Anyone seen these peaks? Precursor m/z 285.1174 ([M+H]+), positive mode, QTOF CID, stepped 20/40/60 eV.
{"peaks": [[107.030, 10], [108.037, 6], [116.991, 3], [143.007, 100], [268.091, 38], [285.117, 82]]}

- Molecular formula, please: C14H18ClFN2O
- What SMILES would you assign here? NC(=O)CC1CCCN(Cc2cc(F)ccc2Cl)C1
